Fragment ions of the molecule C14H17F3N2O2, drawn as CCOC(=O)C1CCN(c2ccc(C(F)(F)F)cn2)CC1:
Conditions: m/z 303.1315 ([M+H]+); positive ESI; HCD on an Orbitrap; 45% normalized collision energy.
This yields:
m/z 95.049 -- 2, 125.015 -- 2, 163.047 -- 3, 175.048 -- 100, 201.063 -- 11, 213.063 -- 2, 227.079 -- 7, 229.095 -- 53, 239.079 -- 6, 257.090 -- 28, 259.086 -- 3, 260.094 -- 4, 275.100 -- 4.
